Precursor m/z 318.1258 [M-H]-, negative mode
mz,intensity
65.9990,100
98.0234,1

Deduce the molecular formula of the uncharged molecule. C16H18FN3O3. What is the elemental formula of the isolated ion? C16H17FN3O3-. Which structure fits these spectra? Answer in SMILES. c1(C2C(NC(=O)c3cc(OC)no3)CCN2C)ccc(F)cc1. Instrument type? Bruker timsTOF Pro 2. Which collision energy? 40 eV. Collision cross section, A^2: 178.6.
